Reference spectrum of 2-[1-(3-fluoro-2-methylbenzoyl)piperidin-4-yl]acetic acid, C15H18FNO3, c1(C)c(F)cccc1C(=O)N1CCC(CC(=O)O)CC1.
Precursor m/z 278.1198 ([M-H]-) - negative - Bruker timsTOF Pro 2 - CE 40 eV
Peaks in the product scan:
89.040 501
96.046 21
109.046 999
124.076 73
206.099 36
234.129 23
